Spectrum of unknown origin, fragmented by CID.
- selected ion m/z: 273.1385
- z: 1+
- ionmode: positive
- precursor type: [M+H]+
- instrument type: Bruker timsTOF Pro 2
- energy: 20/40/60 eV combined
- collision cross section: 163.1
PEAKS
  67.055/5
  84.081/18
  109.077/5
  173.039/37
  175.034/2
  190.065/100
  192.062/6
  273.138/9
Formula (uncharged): C11H20N4O2S
2D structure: CCn1cc(S(=O)(=O)NC(CN)C2CC2)nc1C
